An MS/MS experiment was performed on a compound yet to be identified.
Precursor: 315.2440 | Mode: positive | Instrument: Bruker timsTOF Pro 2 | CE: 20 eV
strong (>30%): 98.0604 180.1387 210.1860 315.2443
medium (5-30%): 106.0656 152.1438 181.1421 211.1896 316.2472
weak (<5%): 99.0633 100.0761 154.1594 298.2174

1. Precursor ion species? [M+H]+
2. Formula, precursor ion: C20H31N2O+
3. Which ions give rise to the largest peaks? 210.1860 C13H24NO+, 180.1387 C11H18NO+, 98.0604 C5H8NO+
4. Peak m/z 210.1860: C13H24NO+
5. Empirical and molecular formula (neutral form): C20H30N2O
6. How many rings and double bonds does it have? 7
7. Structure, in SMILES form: CC(C(=O)N1CCCC1CC1CCCC1)C(N)c1ccccc1
